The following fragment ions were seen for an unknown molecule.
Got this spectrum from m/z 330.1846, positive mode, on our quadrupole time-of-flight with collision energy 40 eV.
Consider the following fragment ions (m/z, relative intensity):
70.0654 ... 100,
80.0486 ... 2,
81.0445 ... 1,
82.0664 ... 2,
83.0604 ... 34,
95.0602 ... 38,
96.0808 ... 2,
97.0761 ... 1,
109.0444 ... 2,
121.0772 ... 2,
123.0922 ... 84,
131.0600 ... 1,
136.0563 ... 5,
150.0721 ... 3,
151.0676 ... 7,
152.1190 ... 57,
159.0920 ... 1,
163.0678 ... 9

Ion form [M+H]+; neutral M computed as 330.1846 - 1.0073 = 329.1773.
33 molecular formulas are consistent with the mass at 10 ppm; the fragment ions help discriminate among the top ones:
C13H21F2N7O -0.7 ppm, 100%
C16H20FN7 +2.7 ppm, 100%
C13H24FN7S -7.5 ppm, 100%
Candidate C16H20FN7 preferred (+2.7 ppm, RDBE 10); candidates such as C13H21F2N7O achieve the same coverage only with more heteroatom kinds.
With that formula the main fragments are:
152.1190 C8H14N3+, loss of C8H7FN4
123.0922 C7H11N2+, loss of C9H10FN5
95.0602 C5H7N2+, loss of C11H14FN5
83.0604 C4H7N2+, loss of C12H14FN5
70.0654 C4H8N+, loss of C12H13FN6
It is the C16H20FN7 compound drawn as c1nn(CC(C)NCc2nnnn2-c2cc(C)ccc2F)cc1C.
